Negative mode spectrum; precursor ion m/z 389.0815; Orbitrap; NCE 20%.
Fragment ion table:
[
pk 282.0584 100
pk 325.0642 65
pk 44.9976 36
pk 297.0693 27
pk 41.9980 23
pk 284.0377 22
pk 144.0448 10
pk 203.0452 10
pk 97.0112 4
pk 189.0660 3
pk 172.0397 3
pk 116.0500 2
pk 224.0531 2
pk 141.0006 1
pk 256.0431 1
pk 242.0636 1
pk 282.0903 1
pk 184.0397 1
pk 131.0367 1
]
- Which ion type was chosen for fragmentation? [M+HCOO]-
- So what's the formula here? C17H16N2O4S
- Identify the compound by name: 2-{3-hydroxy-3-[2-(5-methylthiophen-2-yl)-2-oxoethyl]-2-oxo-2,3-dihydro-1H-indol-1-yl}acetamide
- Molecular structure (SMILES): Cc1ccc(C(=O)CC2(O)C(=O)N(CC(N)=O)c3ccccc32)s1
